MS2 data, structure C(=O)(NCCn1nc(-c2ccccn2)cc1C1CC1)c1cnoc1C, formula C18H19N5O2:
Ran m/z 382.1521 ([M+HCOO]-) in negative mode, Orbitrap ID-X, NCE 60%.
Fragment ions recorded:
44.9976(31%)
82.0292(30%)
107.0244(9%)
121.0399(21%)
151.0504(10%)
184.0869(100%)
